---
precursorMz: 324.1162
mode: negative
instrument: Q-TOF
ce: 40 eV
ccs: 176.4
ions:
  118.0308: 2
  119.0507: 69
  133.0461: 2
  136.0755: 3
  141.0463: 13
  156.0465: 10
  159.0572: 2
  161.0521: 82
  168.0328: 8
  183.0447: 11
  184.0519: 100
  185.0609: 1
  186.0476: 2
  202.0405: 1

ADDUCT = [M-H]-
CANDIDATE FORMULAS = C10H23N5O3S2 (-2.3 ppm), C18H16FN3O2 (+2.5 ppm), C12H18F3N3O4 (-4.5 ppm), C16H24NO2PS (-9.4 ppm); 48 CHNOPSFCl formulas within 10 ppm
FORMULA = C18H16FN3O2
PRECURSOR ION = C18H15FN3O2-
FRAGMENTS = 184.0519 C10H6N3O-; 168.0328 C10H4N2O-; 161.0521 C9H6FN2-; 141.0463 C9H5N2-; 119.0507 C8H7O-
RDBE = 12
SMILES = n1[nH]cc(C(=O)NC(C)c2cccc(O)c2)c1-c1ccccc1F
NAME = 3-(2-fluorophenyl)-N-[1-(3-hydroxyphenyl)ethyl]-1H-pyrazole-4-carboxamide
